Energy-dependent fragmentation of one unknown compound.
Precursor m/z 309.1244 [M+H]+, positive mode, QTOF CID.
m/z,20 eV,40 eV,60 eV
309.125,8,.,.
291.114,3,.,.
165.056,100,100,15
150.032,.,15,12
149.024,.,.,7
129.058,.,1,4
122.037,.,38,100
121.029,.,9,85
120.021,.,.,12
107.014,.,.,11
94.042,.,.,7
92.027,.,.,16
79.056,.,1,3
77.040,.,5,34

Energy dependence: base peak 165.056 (C9H9O3+) at low CE -> 122.037 (C7H6O2+) at high CE.
Top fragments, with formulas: 165.056 C9H9O3+; 122.037 C7H6O2+; 121.029 C7H5O2+; 120.021 C7H4O2+; 92.027 C6H4O+; 77.040 C6H5+
Which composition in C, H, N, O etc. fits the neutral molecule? C18H16N2O3
What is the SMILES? COc1cccc(C(=O)Nc2cccc3cccnc23)c1OC
